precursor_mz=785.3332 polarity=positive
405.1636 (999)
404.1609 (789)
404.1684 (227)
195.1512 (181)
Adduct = [2M+Na]+
Formula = C18H27N3O4S
Rdbe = 7
Smiles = C1CCC12CCN(C(=O)NCCOc1ccc(NS(C)(=O)=O)cc1)CC2
Instrument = Bruker timsTOF Pro 2
Collision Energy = 60 eV
Ccs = 264.7
